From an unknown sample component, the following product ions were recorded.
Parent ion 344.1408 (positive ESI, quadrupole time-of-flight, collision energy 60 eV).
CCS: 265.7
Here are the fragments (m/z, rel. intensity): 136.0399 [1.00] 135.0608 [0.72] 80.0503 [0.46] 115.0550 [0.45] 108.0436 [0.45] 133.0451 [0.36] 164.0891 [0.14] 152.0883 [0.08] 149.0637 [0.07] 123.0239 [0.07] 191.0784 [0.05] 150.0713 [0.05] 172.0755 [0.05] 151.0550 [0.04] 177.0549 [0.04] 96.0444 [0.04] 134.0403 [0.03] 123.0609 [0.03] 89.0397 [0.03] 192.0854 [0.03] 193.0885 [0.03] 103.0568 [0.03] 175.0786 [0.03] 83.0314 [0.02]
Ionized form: [M+H]+
What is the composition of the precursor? C18H19FN3O3+
Assign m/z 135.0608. C9H8F+
Assigned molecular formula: C18H18FN3O3
Key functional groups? amide; lactam; benzene ring; pyridine; aryl fluoride
Give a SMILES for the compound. Cc1ccc(C(=O)NC2CC(=O)N(C)C2c2ccc(F)cc2)c(=O)[nH]1
Title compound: N-[2-(4-fluorophenyl)-1-methyl-5-oxopyrrolidin-3-yl]-6-methyl-2-oxo-1,2-dihydropyridine-3-carboxamide
